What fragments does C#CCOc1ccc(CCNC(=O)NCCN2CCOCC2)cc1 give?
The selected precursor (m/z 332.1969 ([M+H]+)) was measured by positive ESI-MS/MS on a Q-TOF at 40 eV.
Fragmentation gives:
(91.0545 27) <C7H7+>
(99.0554 6) <C4H7N2O+>
(100.0632 23) <C4H8N2O+>
(114.0917 100) <C6H12NO+>
(115.0543 8) <C9H7+>
(116.0625 14) <C9H8+>
(120.0572 7)
(129.0699 9) <C10H9+>
(131.0857 16) <C10H11+>
(131.1187 8) <C6H15N2O+>
(141.0704 8) <C11H9+>
(144.0576 11)
(157.0974 71) <C7H13N2O2+>
(159.0806 60) <C11H11O+>
(206.1051 18) <C11H14N2O2+>
(245.1291 17) <C14H17N2O2+>
CCS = 173.9
